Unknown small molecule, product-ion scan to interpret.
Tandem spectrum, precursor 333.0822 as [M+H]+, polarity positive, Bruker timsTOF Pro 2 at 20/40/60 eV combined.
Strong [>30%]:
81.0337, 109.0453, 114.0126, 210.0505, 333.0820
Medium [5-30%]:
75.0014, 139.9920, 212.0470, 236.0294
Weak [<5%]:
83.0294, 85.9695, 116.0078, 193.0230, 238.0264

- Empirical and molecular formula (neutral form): C15H13FN4O2S
- 2D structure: O=C(NCc1ccco1)Nc1nnc(Cc2ccc(F)cc2)s1
